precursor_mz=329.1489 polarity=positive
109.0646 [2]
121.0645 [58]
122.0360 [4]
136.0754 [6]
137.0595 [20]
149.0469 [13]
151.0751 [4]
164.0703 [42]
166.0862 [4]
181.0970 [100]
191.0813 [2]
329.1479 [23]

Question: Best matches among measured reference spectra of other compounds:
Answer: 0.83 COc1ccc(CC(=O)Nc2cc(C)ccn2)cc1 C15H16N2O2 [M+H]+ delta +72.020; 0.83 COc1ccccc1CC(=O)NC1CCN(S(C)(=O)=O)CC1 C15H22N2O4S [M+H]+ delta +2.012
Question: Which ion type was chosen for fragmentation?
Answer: [M+H]+
Question: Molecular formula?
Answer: C18H20N2O4
Question: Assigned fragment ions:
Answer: 181.0970 C9H13N2O2+, 164.0703 C9H10NO2+, 149.0469 C8H7NO2+, 137.0595 C8H9O2+, 121.0645 C8H9O+
Question: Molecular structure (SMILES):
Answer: COc1ccc(CC(=O)NN=Cc2cccc(OC)c2OC)cc1
Question: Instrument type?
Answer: Orbitrap ID-X
Question: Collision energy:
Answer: NCE 30%
